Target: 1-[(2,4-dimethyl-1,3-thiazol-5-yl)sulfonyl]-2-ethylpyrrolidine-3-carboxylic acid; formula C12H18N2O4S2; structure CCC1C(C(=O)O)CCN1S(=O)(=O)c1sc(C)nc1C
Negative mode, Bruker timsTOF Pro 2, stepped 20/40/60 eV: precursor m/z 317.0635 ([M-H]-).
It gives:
strong (>30%): 273.0738 [C11H17N2O2S2-]
medium (5-30%): 70.9959 112.0225 [C5H6NS-] 175.9847 [C5H6NO2S2-] 190.9951 [C5H7N2O2S2-]
weak (<5%): 160.0434 [C6H10NO2S-] 317.0633 [C12H17N2O4S2-]
